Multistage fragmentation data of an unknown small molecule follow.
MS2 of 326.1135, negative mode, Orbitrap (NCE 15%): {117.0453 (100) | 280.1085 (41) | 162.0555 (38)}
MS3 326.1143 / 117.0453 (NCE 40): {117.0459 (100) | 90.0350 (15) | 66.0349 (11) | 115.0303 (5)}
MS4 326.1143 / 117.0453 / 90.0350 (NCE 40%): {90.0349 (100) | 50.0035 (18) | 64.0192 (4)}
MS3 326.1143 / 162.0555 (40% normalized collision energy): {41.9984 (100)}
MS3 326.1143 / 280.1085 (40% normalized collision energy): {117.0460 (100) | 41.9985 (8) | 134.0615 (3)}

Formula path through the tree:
C17H16N3O4-, minus C10H11NO4 gives C7H5N2-, minus CHN gives C6H4N-
C17H16N3O4-, minus C8H8N2O2 gives C9H8NO2-
C17H16N3O4-, minus CH2O2 gives C16H14N3O2-
ADDUCT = [M+HCOO]-
FORMULA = C16H15N3O2
SMILES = N#Cc1ccc(NC(=O)NCC(O)c2ccccc2)cc1
